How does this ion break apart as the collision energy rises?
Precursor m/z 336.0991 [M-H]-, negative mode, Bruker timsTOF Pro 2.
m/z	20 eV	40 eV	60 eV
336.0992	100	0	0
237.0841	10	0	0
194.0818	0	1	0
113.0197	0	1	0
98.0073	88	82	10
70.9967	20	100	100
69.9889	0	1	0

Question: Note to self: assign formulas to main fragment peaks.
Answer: 98.0073 C4H4NS-
Question: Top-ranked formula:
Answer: C16H17F2N3OS
Question: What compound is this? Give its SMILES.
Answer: Cc1ncsc1C(=O)NC1CCN(C)C1c1ccc(F)c(F)c1
